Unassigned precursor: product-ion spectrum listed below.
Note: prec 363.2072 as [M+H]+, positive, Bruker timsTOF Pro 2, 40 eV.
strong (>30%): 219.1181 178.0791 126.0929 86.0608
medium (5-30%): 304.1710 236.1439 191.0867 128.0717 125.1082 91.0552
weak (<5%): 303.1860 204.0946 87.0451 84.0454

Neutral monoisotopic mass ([M+H]+): 363.2072 - 1.0073 = 362.1999 Da
Searched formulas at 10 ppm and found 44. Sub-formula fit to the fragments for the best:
C14H28FN6O2P +1.1 ppm, 99%
C23H26N2O2 +1.4 ppm, 100%
C13H24F2N8O2 +2.5 ppm, 83%
C15H30N4O4S +3.2 ppm, 81%
C16H23FN8O +5.6 ppm, 95%
Scoring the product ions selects C23H26N2O2 (mass error +1.4 ppm, RDBE 12).
Assigned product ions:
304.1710 C21H22NO+, loss of C2H5NO
219.1181 C17H15+, loss of C6H12N2O2
178.0791 C14H10+, loss of C9H17N2O2
126.0929 C7H12NO+, loss of C16H15NO
86.0608 C4H8NO+, loss of C19H19NO
Substructures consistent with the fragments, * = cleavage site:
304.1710 *CCCC(=O)NCC1CC2c3ccccc3C1c1ccccc12
219.1181 *CC1CC2c3ccccc3C1c1ccccc12
178.0791 *C1c2ccccc2C(*)c2ccccc21
86.0608 *CCNC(C)=O
Conclusion: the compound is CC(=O)NCCCC(=O)NCC1CC2c3ccccc3C1c1ccccc12, formula C23H26N2O2.
